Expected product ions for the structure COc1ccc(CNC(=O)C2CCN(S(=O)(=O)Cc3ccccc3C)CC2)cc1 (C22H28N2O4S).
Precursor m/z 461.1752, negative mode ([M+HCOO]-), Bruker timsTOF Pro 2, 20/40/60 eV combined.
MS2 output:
247.1459 999 C14H19N2O2-
415.1709 841 C22H27N2O4S-
184.0437 60 C8H10NO2S-
231.1139 45 C13H15N2O2-
120.0451 31 C7H6NO-
461.1765 24
79.9814 22 H2NO2S-
CCS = 211.9
